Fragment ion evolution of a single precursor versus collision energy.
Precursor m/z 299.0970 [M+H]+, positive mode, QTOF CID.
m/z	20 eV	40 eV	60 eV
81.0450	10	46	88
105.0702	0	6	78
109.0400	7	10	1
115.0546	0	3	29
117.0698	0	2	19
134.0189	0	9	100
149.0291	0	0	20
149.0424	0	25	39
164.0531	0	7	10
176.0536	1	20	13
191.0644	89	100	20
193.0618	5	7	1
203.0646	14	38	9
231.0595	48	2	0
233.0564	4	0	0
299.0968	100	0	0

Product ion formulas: 231.0595 C12H11N2OS+, 203.0646 C11H11N2S+, 191.0644 C10H11N2S+, 176.0536 C10H10NS+, 109.0400 C5H5N2O+, 81.0450 C4H5N2+. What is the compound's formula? C15H14N4OS. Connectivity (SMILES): Cc1ccc(-c2csc(NC(=O)Cn3cccn3)n2)cc1.
